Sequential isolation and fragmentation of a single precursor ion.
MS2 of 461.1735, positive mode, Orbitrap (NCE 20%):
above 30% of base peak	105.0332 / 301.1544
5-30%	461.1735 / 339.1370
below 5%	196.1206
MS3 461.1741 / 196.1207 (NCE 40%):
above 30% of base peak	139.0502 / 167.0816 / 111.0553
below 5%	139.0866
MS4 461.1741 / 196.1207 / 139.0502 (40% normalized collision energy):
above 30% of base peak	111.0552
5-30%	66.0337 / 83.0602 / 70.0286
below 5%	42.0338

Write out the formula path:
C23H29N2O6S+, minus C13H13O4S gives C10H16N2O2+
{"adduct": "[M+H]+", "formula": "C23H28N2O6S", "smiles": "CCOc1cc(NC(=O)c2ccccc2)c(OCC)cc1NC(=O)CC1CCS(=O)(=O)C1"}
